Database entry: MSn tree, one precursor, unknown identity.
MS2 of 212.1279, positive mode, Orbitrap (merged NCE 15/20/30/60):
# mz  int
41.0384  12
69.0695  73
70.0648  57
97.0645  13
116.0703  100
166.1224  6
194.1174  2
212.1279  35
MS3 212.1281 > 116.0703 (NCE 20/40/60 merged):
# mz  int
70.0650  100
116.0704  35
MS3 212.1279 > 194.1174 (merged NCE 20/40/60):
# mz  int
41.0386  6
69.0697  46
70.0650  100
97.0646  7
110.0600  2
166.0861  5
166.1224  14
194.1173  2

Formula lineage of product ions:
C11H18NO3+ -(C6H8O)-> C5H10NO2+
C11H18NO3+ -(H2O)-> C11H16NO2+
- Which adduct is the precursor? [M+H]+
- Elemental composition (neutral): C11H17NO3
- Tentative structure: O=C(O)C1CCCN1C(=O)C1CCCC1
